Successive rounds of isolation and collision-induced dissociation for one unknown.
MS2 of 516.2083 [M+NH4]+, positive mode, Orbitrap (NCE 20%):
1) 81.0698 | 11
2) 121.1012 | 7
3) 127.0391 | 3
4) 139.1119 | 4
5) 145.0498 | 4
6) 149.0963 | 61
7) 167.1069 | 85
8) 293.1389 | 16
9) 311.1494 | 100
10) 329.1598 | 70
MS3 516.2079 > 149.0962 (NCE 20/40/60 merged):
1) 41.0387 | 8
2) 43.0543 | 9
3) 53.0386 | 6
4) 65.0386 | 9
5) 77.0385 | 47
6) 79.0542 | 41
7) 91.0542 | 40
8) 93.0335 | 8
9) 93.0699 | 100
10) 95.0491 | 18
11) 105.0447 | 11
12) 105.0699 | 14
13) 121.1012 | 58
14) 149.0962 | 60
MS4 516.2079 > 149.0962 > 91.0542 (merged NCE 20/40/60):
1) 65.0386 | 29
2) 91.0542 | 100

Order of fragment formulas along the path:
C23H34NO12+ -(C13H21NO11)-> C10H13O+ -(C3H6O)-> C7H7+
1. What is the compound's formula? C23H30O12
2. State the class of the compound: Lipids and lipid-like molecules > Saccharolipids
3. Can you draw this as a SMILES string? CC(C)(O)C1CC=C(C(=O)OCC2OC(Oc3c(O)cc(C(=O)O)cc3O)C(O)C(O)C2O)CC1
4. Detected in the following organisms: Eucalyptus globulus
